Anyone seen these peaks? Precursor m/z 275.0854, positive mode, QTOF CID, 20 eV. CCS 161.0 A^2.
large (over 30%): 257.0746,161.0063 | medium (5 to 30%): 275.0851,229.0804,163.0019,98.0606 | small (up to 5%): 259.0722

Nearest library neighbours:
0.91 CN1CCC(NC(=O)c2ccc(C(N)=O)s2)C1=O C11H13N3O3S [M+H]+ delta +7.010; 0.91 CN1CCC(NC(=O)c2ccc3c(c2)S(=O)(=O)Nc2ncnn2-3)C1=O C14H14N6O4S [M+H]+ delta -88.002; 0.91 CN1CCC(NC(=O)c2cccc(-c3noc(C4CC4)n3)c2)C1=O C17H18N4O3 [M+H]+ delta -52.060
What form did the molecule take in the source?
[M+H]+
Candidate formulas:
C8H20Cl2N4S (-1.6 ppm), C14H14N2O2S (+1.9 ppm), C6H19ClN6S2 (-7.3 ppm); 40 CHNOPSFCl formulas within 10 ppm
Candidate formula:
C14H14N2O2S
Calculated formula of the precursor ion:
C14H15N2O2S+
Double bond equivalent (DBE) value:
9
Please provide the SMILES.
CN1CCC(NC(=O)c2cc3ccccc3s2)C1=O
